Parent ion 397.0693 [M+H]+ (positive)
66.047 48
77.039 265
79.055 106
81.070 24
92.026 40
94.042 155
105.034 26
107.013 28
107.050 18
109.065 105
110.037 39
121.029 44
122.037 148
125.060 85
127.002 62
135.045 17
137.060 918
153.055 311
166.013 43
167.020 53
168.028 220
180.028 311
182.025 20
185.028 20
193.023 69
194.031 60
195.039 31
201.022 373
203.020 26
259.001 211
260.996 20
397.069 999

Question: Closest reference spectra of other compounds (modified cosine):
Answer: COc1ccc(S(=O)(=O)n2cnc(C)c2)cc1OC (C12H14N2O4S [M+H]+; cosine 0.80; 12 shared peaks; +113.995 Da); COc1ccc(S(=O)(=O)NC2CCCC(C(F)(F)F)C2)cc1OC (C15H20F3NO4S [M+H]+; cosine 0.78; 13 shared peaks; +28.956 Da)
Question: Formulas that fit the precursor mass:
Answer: C17H17FN2O4S2 (+1.6 ppm), C10H6F6N10O (-2.5 ppm), C15H22FO5PS2 (-2.5 ppm), C17H17F5OS2 (-5.2 ppm), C16H17ClN4O4S (-9.8 ppm); 232 CHNOPSFCl formulas within 10 ppm
Question: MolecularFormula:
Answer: C17H17FN2O4S2
Question: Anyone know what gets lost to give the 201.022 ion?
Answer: C9H9FN2S
Question: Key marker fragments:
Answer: 77.039 = phenyl
Question: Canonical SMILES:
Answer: COc1ccc(S(=O)(=O)NCCc2nc3cc(F)ccc3s2)cc1OC
Question: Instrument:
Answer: Bruker timsTOF Pro 2
Question: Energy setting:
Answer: 20/40/60 eV combined
Question: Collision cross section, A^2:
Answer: 191.3
